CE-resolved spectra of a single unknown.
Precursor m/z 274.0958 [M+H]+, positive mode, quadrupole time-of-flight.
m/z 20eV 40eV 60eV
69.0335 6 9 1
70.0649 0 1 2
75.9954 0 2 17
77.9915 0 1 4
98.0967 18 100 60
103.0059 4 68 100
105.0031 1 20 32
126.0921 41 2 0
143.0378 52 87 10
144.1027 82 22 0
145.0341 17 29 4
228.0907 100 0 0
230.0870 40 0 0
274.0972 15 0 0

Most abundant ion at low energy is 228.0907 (C10H15ClN3O+); at high energy it is 103.0059 (C3H4ClN2+).
Formula: C11H16ClN3O3
Which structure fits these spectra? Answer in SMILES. CCC(NC(=O)C(C)(C)n1cc(Cl)cn1)C(=O)O
Proper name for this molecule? 2-[2-(4-chloro-1H-pyrazol-1-yl)-2-methylpropanamido]butanoic acid
